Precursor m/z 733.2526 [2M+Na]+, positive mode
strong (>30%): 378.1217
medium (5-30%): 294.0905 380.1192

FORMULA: C14H21N5O4S
PRECURSOR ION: C28H42N10NaO8S2+
INSTRUMENT: Bruker timsTOF Pro 2
COLLISION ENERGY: 60 eV
CCS: 255.4
